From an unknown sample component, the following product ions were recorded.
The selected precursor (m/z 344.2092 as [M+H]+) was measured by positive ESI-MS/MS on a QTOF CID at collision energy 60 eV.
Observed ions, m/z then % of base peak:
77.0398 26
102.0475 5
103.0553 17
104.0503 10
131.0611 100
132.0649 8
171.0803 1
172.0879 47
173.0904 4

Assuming [M+H]+, what neutral mass results? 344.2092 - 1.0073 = 343.2019 Da.
formula_candidates=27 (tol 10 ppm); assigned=C18H25N5O2; error=+3.2 ppm; rdbe=9
Assigned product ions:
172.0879 C10H10N3+, loss of C8H16N2O2
104.0503 C7H6N+, loss of C11H20N4O2
77.0398 C6H5+, loss of C12H21N5O2; phenyl
Matched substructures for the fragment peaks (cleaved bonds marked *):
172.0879 *C(c1ccccc1)c1n[nH]c(C)n1
104.0503 *NC(*)c1ccccc1
77.0398 *c1ccccc1
The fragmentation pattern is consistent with Cc1nc(C(NC(=O)CCNC(=O)C(C)(C)C)c2ccccc2)n[nH]1, formula C18H25N5O2.
